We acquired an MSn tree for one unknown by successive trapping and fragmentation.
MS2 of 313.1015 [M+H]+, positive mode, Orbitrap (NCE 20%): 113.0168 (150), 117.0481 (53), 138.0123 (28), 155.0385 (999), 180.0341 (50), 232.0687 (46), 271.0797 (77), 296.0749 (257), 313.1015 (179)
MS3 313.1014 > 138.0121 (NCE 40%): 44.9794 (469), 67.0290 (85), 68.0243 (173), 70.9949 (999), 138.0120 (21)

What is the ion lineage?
C10H17N8S2+ -(C5H13N5S)-> C5H4N3S+
Formula: C10H16N8S2
Identify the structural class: Organoheterocyclic compounds > Azoles > Thiazoles
What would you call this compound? Tiotidine
Translate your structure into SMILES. CN=C(NC#N)NCCSCc1csc(N=C(N)N)n1
